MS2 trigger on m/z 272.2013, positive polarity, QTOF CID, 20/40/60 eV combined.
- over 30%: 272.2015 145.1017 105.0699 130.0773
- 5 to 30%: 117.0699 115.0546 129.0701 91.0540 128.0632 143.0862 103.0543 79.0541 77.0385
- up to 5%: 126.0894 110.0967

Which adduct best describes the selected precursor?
[M+H-H2O]+
Characteristic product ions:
91.0540 = benzyl/tropylium, 77.0385 = phenyl
What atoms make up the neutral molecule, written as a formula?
C18H27NO2
Please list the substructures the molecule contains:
alcohol, secondary amine, benzene ring
What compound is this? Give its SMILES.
Cc1cccc(C2CC(NCC3(CCO)CCOC3)C2)c1
